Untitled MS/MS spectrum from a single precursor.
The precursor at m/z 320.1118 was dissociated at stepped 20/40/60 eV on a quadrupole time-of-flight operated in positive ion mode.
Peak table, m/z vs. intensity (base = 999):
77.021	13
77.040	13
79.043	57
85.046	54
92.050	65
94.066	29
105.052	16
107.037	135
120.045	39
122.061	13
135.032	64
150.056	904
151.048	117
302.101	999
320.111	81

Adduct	[M+H]+
Formula	C14H16F3NO4
Groups	carboxylic acid; amide; methoxy; benzene ring; trifluoromethyl
Smiles	COc1cc(NC(=O)CC(C)(C)C(F)(F)F)ccc1C(=O)O
